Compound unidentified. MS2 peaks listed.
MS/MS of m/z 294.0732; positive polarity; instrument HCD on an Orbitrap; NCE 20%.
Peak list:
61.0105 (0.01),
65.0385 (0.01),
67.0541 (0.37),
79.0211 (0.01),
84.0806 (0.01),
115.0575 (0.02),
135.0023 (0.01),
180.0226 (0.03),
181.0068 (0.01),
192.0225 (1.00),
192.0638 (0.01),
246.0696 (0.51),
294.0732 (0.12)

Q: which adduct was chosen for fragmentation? [M+H]+. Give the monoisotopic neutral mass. 293.0657. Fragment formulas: 246.0696 C12H12N3OS+, 192.0225 C8H6N3OS+, 67.0541 C5H7+. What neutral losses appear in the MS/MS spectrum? CH4S (methanethiol) to 246.0696. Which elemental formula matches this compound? C13H15N3OS2. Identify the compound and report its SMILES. CSCC1CCCN1C(=O)c1ncnc2sccc12.
